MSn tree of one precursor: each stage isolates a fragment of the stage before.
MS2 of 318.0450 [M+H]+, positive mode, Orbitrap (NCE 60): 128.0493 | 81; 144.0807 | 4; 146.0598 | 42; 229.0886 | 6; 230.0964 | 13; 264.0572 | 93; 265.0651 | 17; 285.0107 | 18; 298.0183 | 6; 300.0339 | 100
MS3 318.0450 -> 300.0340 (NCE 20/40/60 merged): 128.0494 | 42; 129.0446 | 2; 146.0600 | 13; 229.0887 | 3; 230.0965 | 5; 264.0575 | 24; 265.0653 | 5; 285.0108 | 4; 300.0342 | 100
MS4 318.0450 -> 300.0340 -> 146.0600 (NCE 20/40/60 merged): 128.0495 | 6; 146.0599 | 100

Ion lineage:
C17H14Cl2NO+ -(H2O)-> C17H12Cl2N+
1. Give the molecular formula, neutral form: C17H13Cl2NO
2. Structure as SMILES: OC(Cc1ccc2ccccc2n1)c1ccc(Cl)c(Cl)c1
